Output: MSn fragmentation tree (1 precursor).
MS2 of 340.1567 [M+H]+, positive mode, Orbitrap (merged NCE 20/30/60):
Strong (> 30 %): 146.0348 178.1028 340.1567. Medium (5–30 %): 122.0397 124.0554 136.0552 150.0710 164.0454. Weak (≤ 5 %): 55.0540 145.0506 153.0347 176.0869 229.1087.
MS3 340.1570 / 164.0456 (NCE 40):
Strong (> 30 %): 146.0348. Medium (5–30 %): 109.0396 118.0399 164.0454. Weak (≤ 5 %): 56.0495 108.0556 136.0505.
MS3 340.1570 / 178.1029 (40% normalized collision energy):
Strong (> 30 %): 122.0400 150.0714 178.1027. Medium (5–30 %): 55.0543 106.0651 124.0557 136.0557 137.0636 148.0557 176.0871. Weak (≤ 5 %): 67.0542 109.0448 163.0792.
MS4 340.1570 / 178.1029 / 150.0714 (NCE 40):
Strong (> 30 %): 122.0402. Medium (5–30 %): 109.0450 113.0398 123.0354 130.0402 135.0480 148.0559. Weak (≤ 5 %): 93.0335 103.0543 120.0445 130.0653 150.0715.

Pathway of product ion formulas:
C18H19FN5O+, minus C7H6N4O gives C11H13FN+, minus C2H4 gives C9H9FN+
formula	C18H18FN5O
smiles	O=C(NC1CCCN(c2ccccc2F)C1)c1cnn2cccnc12
